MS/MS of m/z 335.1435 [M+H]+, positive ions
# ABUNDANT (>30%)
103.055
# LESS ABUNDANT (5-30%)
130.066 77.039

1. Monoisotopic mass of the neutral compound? 334.1351
2. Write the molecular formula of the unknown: C17H22N2O3S
3. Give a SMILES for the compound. o1cc(CN(CC=C)S(=O)(=O)C(C)(C)C)nc1-c1ccccc1
4. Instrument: Bruker timsTOF Pro 2
5. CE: 60 eV
